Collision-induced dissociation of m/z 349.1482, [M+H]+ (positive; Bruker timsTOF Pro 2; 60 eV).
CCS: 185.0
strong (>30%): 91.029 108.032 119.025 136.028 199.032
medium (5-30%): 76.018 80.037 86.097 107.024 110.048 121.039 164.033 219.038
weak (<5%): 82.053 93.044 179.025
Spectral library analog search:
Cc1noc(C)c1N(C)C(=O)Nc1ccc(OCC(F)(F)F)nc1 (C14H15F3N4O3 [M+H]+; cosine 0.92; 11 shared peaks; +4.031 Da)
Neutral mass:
348.1409
Candidate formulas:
C14H19F3N4O3 (0.0 ppm), C8H20F3N8O2P (+3.0 ppm), C10H21N8O4P (-4.1 ppm), C12H16F4N8 (-7.1 ppm), C11H23F3N4O3S (-9.7 ppm); 71 CHNOPSFCl formulas within 10 ppm
Provide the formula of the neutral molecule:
C14H19F3N4O3
Annotate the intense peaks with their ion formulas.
219.038 C8H6F3N2O2+; 119.025 C6H3N2O+; 108.032 C5H4N2O+; 91.029 C5H3N2+; 80.037 C4H4N2+
Putative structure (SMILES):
CCCNC(=O)C(C)NC(=O)Nc1ccc(OCC(F)(F)F)nc1
